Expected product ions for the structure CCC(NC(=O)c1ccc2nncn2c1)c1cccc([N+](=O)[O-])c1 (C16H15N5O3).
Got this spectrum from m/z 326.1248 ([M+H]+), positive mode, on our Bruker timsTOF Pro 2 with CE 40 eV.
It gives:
93.045 (4), 108.056 (6), 118.040 (38), 119.048 (18), 120.056 (17), 133.089 (2), 136.040 (6), 145.052 (2), 146.035 (26), 148.051 (12), 163.062 (100), 251.093 (11), 280.132 (17), 326.125 (9)
